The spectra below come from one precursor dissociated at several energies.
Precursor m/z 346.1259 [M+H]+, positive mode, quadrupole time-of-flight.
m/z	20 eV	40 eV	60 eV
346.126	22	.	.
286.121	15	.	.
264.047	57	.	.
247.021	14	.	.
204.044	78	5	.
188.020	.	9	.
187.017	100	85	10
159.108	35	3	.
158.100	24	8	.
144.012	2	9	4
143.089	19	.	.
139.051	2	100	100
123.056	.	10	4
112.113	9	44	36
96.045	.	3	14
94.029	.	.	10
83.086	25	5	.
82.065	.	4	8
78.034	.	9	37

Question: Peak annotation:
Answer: 286.121 C12H20N3O3S+; 264.047 C8H14N3O3S2+; 247.021 C8H11N2O3S2+; 204.044 C6H10N3O3S+; 187.017 C6H7N2O3S+; 159.108 C8H17NS+; 158.100 C8H16NS+; 143.089 C8H15S+
Question: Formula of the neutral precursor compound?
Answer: C14H23N3O3S2
Question: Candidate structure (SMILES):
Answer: CCC1(CC)CN(S(=O)(=O)c2cc(C(N)=O)n(C)c2)CCS1
